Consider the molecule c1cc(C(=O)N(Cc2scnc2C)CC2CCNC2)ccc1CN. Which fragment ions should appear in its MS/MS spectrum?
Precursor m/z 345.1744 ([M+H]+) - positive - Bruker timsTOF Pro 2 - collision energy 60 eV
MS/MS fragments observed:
strong (>30%): 112.022 [C5H6NS+] 85.011
medium (5-30%): 134.061 [C8H8NO+] 116.050 [C8H6N+] 106.066 [C7H8N+] 105.034 [C7H5O+] 89.039 [C7H5+] 82.066 [C5H8N+]
weak (<5%): 91.055 [C7H7+] 79.055 [C6H7+] 77.039 [C6H5+]
